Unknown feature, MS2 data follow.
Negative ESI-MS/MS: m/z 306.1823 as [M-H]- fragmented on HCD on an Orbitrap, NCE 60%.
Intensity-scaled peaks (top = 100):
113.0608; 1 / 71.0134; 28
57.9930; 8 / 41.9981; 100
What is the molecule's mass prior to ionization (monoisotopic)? 307.1896
Assign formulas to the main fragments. 71.0134 C3H3O2-, 57.9930 CNO2-, 41.9981 CNO-
Deduce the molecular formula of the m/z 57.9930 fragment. CNO2-
What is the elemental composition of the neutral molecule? C16H25N3O3
Number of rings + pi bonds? 6
Present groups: amide, aniline nitrogen, benzene ring
Give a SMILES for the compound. CN(C)c1ccc(C(=O)NCCCCCCC(=O)NO)cc1
